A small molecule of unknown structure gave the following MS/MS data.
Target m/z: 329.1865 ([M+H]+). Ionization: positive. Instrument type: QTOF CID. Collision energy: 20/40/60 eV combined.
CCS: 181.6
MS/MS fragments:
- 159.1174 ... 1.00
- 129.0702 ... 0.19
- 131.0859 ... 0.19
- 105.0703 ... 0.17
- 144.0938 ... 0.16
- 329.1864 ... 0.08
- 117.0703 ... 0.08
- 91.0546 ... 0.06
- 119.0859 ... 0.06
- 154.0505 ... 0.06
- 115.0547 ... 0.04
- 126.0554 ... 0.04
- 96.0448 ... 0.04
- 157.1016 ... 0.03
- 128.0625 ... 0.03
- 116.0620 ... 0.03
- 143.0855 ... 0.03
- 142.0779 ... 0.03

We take [M+H]+, so the intact neutral weighs 329.1865 - 1.0073 = 328.1792 Da.
37 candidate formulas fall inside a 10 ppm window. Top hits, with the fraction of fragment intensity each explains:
C12H24N8OS -0.5 ppm, 96%
C19H24N2O3 +1.6 ppm, 98%
C12H21FN8O2 +6.3 ppm, 97%
C14H22F2N6O -9.4 ppm, 96%
Fragment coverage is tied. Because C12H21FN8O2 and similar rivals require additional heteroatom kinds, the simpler C19H24N2O3 is chosen (+1.6 ppm; RDBE 9).
Interpreting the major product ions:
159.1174 C12H15+, loss of C7H10N2O3
144.0938 C11H12+, loss of C8H13N2O3
131.0859 C10H11+, loss of C9H14N2O3
129.0702 C10H9+, loss of C9H16N2O3
117.0703 C9H9+, loss of C10H16N2O3
105.0703 C8H9+, loss of C11H16N2O3
91.0546 C7H7+, loss of C12H18N2O3; benzyl/tropylium
Result: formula C19H24N2O3, SMILES Cc1ccc2c(c1)CN(C(=O)COCc1cc(C)on1)C(C)(C)C2
